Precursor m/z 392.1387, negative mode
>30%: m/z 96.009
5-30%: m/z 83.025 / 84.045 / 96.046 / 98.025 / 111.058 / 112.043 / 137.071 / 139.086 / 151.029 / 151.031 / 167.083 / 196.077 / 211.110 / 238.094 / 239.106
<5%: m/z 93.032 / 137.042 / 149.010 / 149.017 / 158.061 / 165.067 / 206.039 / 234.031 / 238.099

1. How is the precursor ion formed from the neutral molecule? [M-H]-
2. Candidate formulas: C19H24ClN3O4 (+1.1 ppm), C17H29ClFN3S2 (-4.0 ppm), C10H23ClF3N9S (+5.6 ppm), C11H29FN5O3PS2 (+6.7 ppm), C22H26Cl2FN (+8.5 ppm); 122 CHNOPSFCl formulas within 10 ppm
3. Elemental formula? C19H24ClN3O4
4. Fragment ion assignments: 111.058 C5H7N2O-, 98.025 C4H4NO2-, 96.009 C4H2NO2-
5. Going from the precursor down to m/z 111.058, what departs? C14H16ClNO3
6. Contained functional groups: amide; lactam; carbamate; benzene ring; pyrrolidine; aryl chloride
7. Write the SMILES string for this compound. CCOC(=O)N1CCC(NC(=O)C2CC(=O)N(C)C2c2cccc(Cl)c2)C1
8. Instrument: Bruker timsTOF Pro 2
9. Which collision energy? 60 eV
10. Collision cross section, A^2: 200.4
